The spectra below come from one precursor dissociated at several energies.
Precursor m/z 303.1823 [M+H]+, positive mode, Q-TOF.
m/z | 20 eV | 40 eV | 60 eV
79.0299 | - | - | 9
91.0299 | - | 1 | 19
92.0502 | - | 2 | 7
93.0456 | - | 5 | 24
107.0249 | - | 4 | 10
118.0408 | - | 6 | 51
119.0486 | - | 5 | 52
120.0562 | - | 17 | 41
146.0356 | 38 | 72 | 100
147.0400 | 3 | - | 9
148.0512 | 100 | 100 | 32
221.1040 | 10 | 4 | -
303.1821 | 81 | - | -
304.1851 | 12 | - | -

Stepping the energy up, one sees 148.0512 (C7H6N3O+) lose its lead to 146.0356 (C7H4N3O+).
1. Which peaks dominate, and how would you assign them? 148.0512 C7H6N3O+, 146.0356 C7H4N3O+, 120.0562 C6H6N3+, 119.0486 C8H7O+, 118.0408 C6H4N3+
2. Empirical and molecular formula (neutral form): C16H22N4O2
3. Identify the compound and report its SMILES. COCCN(C(=O)c1cnn2ccncc12)C1CCC(C)C1
